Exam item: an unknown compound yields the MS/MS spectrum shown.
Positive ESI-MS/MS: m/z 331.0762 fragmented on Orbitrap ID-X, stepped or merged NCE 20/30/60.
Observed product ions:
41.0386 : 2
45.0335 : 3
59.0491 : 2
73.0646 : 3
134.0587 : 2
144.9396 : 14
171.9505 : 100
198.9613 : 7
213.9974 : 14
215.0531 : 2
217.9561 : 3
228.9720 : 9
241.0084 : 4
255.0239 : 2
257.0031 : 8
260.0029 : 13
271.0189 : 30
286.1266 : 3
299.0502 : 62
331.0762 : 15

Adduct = [M+H]+
Neutral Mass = 330.0691
Fragments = 299.0502 C11H16BrN4O+, 271.0189 C9H12BrN4O+, 260.0029 C8H11BrN3O2+, 257.0031 C8H10BrN4O+, 228.9720 C6H6BrN4O+, 213.9974 C7H9BrN3+, 198.9613 C5H4BrN4+, 171.9505 C4H3BrN3+
Neutral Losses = CH4O (methanol) to 299.0502
Formula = C12H19BrN4O2
Groups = amide; methoxy; pyrimidine; aryl bromide
Smiles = COCCCNC(=O)c1nc(NC(C)C)ncc1Br
